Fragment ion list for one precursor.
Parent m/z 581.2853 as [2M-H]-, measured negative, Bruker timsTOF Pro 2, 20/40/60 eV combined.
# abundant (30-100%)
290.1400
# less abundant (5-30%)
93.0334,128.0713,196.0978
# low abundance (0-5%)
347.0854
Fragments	290.1400 C16H20NO4-, 128.0713 C6H10NO2-, 93.0334 C6H5O-
Formula	C16H21NO4
Groups	carboxylic acid; amide; benzene ring; pyrrolidine
Smiles	c1ccc(OCCCC(=O)N2CCC(C)(C(=O)O)C2)cc1
Name	3-methyl-1-(4-phenoxybutanoyl)pyrrolidine-3-carboxylic acid
